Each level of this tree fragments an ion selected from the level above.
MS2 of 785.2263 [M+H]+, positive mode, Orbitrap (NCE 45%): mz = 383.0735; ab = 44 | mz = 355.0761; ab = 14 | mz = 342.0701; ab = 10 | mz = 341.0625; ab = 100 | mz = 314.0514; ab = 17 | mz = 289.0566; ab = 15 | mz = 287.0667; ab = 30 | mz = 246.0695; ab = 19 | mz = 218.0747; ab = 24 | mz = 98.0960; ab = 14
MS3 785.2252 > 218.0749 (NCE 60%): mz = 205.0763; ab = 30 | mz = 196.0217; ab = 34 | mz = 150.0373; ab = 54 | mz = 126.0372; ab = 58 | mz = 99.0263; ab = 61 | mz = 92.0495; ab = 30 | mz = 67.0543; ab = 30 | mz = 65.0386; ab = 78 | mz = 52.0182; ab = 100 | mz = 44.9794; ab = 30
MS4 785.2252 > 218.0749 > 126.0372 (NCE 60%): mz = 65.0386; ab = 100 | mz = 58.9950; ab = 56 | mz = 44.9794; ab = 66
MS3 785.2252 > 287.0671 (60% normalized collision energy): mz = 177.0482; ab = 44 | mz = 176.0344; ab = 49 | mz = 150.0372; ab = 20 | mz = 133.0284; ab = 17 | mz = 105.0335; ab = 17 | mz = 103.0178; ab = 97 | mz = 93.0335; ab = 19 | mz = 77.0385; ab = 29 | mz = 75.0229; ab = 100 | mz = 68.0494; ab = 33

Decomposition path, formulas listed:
C38H38ClN8O7S+ -(C27H26ClN5O7)-> C11H12N3S+
Which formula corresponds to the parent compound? C38H37ClN8O7S. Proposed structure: C1(=O)CCC(N2C(=O)c3cccc(OCC(=O)NCCCCNC(=O)CC4N=C(c5ccc(Cl)cc5)c5c(sc(C)c5C)-n5c(C)nnc54)c3C2=O)C(=O)N1. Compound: dBET1.
